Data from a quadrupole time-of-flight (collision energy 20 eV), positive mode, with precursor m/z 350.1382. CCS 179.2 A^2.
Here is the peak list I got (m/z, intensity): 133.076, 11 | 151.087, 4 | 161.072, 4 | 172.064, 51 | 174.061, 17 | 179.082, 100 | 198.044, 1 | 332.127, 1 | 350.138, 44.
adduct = [M+H]+
candidate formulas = C16H20ClN5O2 (+1.1 ppm), C13H21ClFN5O3 (-2.2 ppm), C16H19F4NO3 (+2.3 ppm), C15H24ClNO6 (+4.9 ppm); 68 CHNOPSFCl formulas within 10 ppm
formula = C16H20ClN5O2
precursor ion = C16H21ClN5O2+
fragments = 179.082 C9H11N2O2+; 172.064 C7H11ClN3+; 151.087 C8H11N2O+; 133.076 C8H9N2+
name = 4-chloro-1-{1-[3-(oxan-4-yl)-1H-pyrazole-4-carbonyl]pyrrolidin-3-yl}-1H-pyrazole
smiles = O=C(c1c[nH]nc1C1CCOCC1)N1CCC(n2cc(Cl)cn2)C1
